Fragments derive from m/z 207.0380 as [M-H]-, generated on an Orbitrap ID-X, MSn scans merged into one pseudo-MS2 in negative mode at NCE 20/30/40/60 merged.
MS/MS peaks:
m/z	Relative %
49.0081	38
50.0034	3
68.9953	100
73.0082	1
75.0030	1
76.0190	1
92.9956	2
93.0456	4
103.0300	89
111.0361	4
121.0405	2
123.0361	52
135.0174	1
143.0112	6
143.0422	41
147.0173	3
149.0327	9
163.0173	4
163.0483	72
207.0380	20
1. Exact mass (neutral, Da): 208.0460
2. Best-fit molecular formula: C7H7F3N2O2
3. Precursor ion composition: C7H6F3N2O2-
4. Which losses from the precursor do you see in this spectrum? CO2 (carbon dioxide) to 163.0483
5. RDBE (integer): 4
6. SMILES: Cc1cn(CC(=O)O)nc1C(F)(F)F
